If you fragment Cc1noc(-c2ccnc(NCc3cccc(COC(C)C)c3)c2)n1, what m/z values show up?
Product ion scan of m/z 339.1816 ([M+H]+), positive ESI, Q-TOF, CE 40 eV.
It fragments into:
m/z          Intensity    annotation
======================================
77.0395      14           C6H5+
79.0552      17           C6H7+
103.0549     15           C8H7+
105.0704     100          C8H9+
131.0245     5            C7H3N2O+
160.0512     20           C8H6N3O+
189.0779     6            C9H9N4O+
195.0921     15           C13H11N2+
196.1001     15           C13H12N2+
223.0851     5
263.0942     5            C15H11N4O+
279.1246     39           C16H15N4O+
Ion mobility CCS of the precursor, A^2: 187.0
